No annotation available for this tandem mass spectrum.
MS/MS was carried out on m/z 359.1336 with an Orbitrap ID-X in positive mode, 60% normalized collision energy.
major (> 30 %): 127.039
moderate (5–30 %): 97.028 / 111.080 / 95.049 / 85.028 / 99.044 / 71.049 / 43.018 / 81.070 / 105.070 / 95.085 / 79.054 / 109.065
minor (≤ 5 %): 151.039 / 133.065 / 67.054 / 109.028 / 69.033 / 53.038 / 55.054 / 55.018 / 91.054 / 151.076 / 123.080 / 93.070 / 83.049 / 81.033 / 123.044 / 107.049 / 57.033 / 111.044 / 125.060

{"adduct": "[M+H]+", "formula": "C16H22O9", "smiles": "C=CC1C(OC2OC(CO)C(O)C(O)C2O)OC=C2C(=O)OCCC21", "name": "Sweroside", "reported_from": "Swertia japonica, Lonicera japonica, Gentiana lutea, among others"}
